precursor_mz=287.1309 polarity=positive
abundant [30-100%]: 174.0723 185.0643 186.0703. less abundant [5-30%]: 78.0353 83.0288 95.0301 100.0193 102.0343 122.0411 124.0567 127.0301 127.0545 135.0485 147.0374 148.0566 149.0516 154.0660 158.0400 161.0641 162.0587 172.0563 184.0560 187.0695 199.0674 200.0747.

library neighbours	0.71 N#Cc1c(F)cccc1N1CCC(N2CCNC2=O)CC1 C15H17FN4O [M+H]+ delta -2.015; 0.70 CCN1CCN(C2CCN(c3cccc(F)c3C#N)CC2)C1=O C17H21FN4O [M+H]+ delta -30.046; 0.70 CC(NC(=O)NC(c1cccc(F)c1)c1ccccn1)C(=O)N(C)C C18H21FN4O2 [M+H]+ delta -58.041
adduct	[M+H]+
neutral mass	286.1230
formula	C15H15FN4O
fragments	186.0703 C12H9FN+; 185.0643 C12H8FN+; 174.0723 C11H9FN+
smiles	Cc1noc(C2CCN(c3cccc(F)c3C#N)CC2)n1
instrument	Bruker timsTOF Pro 2
collision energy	60 eV
ccs	160.3
